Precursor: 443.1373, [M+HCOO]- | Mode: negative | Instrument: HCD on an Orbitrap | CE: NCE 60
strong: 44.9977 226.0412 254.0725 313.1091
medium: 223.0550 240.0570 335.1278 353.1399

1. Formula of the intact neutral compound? C20H19FN4O4
2. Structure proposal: N#Cc1c(N2CC3NCCOC3C2)c(F)cc2c(=O)c(C(=O)O)cn(C3CC3)c12
3. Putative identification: Finafloxacin
